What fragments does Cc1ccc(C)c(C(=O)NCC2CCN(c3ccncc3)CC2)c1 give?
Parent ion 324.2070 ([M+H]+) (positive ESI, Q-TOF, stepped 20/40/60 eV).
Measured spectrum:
(324.2079,1.00) (C20H26N3O+) / (175.1235,0.05) (C11H15N2+) / (161.1078,0.04) (C10H13N2+) / (133.0662,0.72) (C9H9O+) / (121.0764,0.02) (C7H9N2+) / (108.0683,0.07) (C6H8N2+) / (107.0609,0.11) (C6H7N2+) / (105.0703,0.33) (C8H9+) / (103.0546,0.04) (C8H7+) / (93.0578,0.02) (C6H7N+) / (79.0542,0.04) (C6H7+) / (79.0416,0.07) (C5H5N+) / (77.0386,0.04) (C6H5+)
